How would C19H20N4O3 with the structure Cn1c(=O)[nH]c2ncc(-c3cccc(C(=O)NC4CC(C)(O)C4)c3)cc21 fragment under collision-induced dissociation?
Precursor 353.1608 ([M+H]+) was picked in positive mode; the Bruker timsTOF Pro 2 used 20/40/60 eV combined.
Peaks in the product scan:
M/Z: 140.050,167.061,209.059,224.082,252.077,295.119,335.150,353.161
rel. int.: 108,74,113,846,999,515,151,906
ion: C10H6N+,-,-,C13H10N3O+,C14H10N3O2+,C16H15N4O2+,C19H19N4O2+,C19H21N4O3+
CCS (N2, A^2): 202.4
